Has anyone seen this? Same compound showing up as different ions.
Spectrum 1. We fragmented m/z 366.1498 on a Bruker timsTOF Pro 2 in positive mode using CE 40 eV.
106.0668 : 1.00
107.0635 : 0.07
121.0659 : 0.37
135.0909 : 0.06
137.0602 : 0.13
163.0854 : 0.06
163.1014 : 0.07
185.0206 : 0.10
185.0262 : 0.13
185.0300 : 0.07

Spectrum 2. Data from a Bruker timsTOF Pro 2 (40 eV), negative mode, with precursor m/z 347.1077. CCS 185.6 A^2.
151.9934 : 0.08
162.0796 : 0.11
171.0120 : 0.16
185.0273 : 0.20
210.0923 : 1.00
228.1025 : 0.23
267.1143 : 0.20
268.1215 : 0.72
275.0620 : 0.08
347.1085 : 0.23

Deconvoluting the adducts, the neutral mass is 348.1160 from 366.1498 as [M+NH4]+, 348.1150 from 347.1077 as [M-H]-.
Formula	C17H20N2O4S
Fragments	from the [M-H]- precursor, 185.0273 C8H9O3S-, 171.0120 C7H7O3S-, 162.0796 C9H10N2O-, 151.9934 C7H4O2S-
Smiles	CNC(=O)Cc1ccc(NS(=O)(=O)c2ccc(OC)cc2C)cc1
